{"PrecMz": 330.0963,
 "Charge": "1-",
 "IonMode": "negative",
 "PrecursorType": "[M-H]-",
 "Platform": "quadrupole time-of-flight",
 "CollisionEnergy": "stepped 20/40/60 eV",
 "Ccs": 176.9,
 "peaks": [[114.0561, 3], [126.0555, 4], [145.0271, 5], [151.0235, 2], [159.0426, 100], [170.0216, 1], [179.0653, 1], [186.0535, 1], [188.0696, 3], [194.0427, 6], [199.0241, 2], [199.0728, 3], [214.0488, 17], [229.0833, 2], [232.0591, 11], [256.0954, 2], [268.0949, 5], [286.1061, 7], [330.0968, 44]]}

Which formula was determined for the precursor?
C15H15F3NO4-
List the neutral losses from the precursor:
CO2 (carbon dioxide) to 286.1061
Give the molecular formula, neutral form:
C15H16F3NO4
Anyone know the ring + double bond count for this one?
7
Which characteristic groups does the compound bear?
carboxylic acid, amide, benzene ring, trifluoromethyl
Which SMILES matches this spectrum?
O=C(O)CN(Cc1ccc(C(F)(F)F)cc1)C(=O)C1CCOC1
